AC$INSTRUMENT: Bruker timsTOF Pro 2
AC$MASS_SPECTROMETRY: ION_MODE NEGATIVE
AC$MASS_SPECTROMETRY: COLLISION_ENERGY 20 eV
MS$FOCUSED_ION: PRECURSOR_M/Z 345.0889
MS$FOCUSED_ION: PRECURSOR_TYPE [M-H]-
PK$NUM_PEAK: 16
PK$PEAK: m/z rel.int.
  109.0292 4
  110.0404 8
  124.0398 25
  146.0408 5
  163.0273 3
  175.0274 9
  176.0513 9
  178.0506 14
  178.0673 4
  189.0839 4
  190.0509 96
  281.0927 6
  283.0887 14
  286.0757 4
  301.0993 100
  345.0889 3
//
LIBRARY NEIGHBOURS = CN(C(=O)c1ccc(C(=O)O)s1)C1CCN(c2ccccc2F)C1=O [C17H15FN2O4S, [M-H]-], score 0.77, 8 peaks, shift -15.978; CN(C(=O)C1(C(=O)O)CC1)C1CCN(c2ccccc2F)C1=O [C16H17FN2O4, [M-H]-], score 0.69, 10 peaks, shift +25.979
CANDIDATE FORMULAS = C17H15FN2O5 (-0.9 ppm), C20H20ClFS (+1.0 ppm), C15H23ClN2OS2 (+6.2 ppm), C14H23N2O2PS2 (+6.7 ppm); 99 CHNOPSFCl formulas within 10 ppm
FORMULA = C17H15FN2O5
PRECURSOR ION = C17H14FN2O5-
FRAGMENTS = 301.0993 C16H14FN2O3-; 190.0509 C10H8NO3-; 124.0398 C6H6NO2-
SMILES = CN(C(=O)c1ccc(C(=O)O)o1)C1CCN(c2ccccc2F)C1=O
